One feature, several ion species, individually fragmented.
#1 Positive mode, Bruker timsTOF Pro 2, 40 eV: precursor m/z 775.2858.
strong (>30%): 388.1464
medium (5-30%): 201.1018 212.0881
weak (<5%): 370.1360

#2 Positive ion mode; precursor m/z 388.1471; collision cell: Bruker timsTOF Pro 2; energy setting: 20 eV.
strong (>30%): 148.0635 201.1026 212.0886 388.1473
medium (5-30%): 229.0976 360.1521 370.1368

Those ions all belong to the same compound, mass 387.1393 from 775.2858 as [2M+H]+, 387.1398 from 388.1471 as [M+H]+.
Which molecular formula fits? C20H19F2N3O3
Exercise: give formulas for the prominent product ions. from the [M+H]+ precursor, 370.1368 C20H18F2N3O2+, 229.0976 C13H13N2O2+, 212.0886 C11H12F2NO+, 201.1026 C12H13N2O+, 148.0635 C8H8N2O+
Output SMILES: O=C1Cc2cc(NC3CCCN(c4ccc(OC(F)F)cc4)C3=O)ccc2N1
Proper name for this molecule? 5-({1-[4-(difluoromethoxy)phenyl]-2-oxopiperidin-3-yl}amino)-2,3-dihydro-1H-indol-2-one
